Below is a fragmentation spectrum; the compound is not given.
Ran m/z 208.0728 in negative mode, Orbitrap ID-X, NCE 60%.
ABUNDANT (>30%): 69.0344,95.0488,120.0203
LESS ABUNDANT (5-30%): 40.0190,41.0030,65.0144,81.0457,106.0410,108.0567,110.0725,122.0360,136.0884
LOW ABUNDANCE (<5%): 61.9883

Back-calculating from [M-H]-, 208.0728 + 1.0073 yields a neutral mass of 209.0801 Da.
2 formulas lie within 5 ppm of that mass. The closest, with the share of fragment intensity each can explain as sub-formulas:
C9H11N3O3 +0.2 ppm, 100%
C7H13F2N3S +1.2 ppm, 55%
m/z 120.0203 unexplained by C7H13F2N3S; explained by C9H11N3O3 as C5H2N3O-.
On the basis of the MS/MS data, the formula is C9H11N3O3 (+0.2 ppm; 6 rings and double bonds).
Observed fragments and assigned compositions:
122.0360 C5H4N3O-, loss of C4H6O2
120.0203 C5H2N3O-, loss of C4H8O2
106.0410 C5H4N3-, loss of C4H6O3
95.0488 C4H5N3-, loss of C5H5O3
81.0457 C4H5N2-, loss of C5H5NO3
69.0344 C4H5O-, loss of C5H5N3O2
41.0030 C2HO-, loss of C7H9N3O2
Matched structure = 2-{2-methyl-5-oxo-4H,5H,6H,7H-pyrazolo[1,5-a]pyrimidin-4-yl}acetic acid, C9H11N3O3, Cc1cc2n(n1)CCC(=O)N2CC(=O)O
